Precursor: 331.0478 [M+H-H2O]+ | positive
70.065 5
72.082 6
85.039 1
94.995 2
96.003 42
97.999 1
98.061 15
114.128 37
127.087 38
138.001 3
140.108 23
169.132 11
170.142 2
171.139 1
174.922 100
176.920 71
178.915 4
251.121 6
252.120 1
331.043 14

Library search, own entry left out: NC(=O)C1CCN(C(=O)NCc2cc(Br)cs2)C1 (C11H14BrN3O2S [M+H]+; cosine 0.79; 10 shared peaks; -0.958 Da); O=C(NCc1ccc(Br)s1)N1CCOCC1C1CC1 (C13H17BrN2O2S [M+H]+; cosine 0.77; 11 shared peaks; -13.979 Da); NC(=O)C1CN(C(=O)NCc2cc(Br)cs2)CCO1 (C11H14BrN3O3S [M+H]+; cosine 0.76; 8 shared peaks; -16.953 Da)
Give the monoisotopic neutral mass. 348.0507
Give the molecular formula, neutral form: C13H21BrN2O2S
Contained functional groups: alcohol, urea, thiophene, aryl bromide
Suggested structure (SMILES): CC(C)N(CC(C)(C)O)C(=O)NCc1ccc(Br)s1
MS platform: Bruker timsTOF Pro 2
Energy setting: 20/40/60 eV combined
CCS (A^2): 169.7
